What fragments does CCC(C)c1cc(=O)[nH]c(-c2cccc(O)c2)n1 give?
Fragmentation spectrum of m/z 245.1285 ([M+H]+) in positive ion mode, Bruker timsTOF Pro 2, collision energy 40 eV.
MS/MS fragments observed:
- S, 30-100%: 120.045 [C7H6NO+], 215.082 [C12H11N2O2+]
- M, 5-30%: 187.087 [C11H11N2O+], 126.092, 245.129 [C14H17N2O2+], 93.034 [C6H5O+], 81.071
- W, 0-5%: 96.045
CCS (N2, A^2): 158.6
